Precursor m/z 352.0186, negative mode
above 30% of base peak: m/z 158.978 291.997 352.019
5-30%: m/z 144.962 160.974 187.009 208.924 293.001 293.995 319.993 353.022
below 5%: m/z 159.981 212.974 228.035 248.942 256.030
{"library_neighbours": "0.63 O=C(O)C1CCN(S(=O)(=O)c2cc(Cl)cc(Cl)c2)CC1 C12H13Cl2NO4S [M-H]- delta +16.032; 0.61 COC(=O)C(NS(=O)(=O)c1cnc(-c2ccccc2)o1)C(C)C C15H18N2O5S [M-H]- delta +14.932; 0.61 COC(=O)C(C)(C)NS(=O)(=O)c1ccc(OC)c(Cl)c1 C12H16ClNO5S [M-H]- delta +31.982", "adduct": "[M-H]-", "formula": "C13H17Cl2NO4S", "smiles": "CCCC(C)(NS(=O)(=O)c1cc(Cl)cc(Cl)c1)C(=O)OC", "name": "methyl 2-(3,5-dichlorobenzenesulfonamido)-2-methylpentanoate", "instrument": "Bruker timsTOF Pro 2", "collision_energy": "stepped 20/40/60 eV", "ccs": "173.4"}
